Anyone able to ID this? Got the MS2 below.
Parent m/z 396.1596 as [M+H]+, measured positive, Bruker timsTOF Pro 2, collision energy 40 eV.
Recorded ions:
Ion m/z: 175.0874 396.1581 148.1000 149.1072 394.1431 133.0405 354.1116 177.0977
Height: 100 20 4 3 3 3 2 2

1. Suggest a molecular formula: C21H22ClN5O
2. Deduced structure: CCc1c(NC(=O)c2ccc(N3CCCC3)nc2)cnn1-c1ccccc1Cl
3. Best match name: N-[1-(2-chlorophenyl)-5-ethyl-1H-pyrazol-4-yl]-6-(pyrrolidin-1-yl)pyridine-3-carboxamide
